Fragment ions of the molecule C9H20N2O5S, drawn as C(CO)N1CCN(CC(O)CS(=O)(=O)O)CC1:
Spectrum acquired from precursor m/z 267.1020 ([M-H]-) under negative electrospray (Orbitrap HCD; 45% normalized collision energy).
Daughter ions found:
strong (>30%): 79.9568 [O3S-] 94.9803 [CH3O3S-] 267.1012 [C9H19N2O5S-]
medium (5-30%): 249.0905 [C9H17N2O4S-]
weak (<5%): 64.9697 [HO2S-]
